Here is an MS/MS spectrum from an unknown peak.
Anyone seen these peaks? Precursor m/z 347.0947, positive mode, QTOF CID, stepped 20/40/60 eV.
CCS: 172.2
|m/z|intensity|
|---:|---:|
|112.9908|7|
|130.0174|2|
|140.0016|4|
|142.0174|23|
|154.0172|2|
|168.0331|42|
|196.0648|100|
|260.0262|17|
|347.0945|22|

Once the [M+H]+ adduct is accounted for, M = 347.0947 - 1.0073 = 346.0874 Da.
Candidates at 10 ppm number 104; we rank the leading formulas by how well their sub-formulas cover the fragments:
C21H15ClN2O +0.4 ppm, 100%
C12H11FN10S +0.4 ppm, 100%
C20H15N2O2P +0.9 ppm, 100%
C13H19ClN4O3S +2.3 ppm, 100%
Fragment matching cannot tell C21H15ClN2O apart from C13H19ClN4O3S; the correct formula is C13H19ClN4O3S (+2.3 ppm, RDBE 6).
Main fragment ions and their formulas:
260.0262 C9H11ClN3O2S+, loss of morpholine (C4H9NO)
196.0648 C9H11ClN3+, loss of C4H9NO3S
168.0331 C7H7ClN3+, loss of C6H13NO3S
142.0174 C5H5ClN3+, loss of C8H15NO3S
140.0016 C5H3ClN3+, loss of C8H17NO3S
112.9908 C4H2ClN2+, loss of C9H18N2O3S
These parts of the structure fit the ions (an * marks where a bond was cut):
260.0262 *S(=O)(=O)C1CCCN(c2ncc(Cl)cn2)C1
196.0648 *C1CCCN(c2ncc(Cl)cn2)C1
112.9908 *c1ncc(Cl)cn1
Matched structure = 4-{[1-(5-chloropyrimidin-2-yl)piperidin-3-yl]sulfonyl}morpholine, C13H19ClN4O3S, O=S(=O)(C1CCCN(c2ncc(Cl)cn2)C1)N1CCOCC1
